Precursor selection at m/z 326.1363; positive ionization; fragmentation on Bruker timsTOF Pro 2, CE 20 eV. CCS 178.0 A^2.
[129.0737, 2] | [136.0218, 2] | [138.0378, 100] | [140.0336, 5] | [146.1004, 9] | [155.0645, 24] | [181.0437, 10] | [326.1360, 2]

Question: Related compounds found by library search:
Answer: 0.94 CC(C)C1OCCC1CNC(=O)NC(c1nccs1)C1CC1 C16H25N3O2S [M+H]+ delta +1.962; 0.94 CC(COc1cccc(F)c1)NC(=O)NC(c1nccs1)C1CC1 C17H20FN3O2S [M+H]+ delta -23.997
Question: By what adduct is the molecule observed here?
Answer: [M+H]+
Question: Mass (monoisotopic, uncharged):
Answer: 325.1283
Question: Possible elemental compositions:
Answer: C9H20ClF4N5O (-0.7 ppm), C15H23N3OS2 (+2.4 ppm), C17H24ClNOS (+7.1 ppm), C12H25ClN3O3P (-9.8 ppm); 46 CHNOPSFCl formulas within 10 ppm
Question: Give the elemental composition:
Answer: C15H23N3OS2
Question: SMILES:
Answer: CSC1CCCCC1NC(=O)NC(c1nccs1)C1CC1
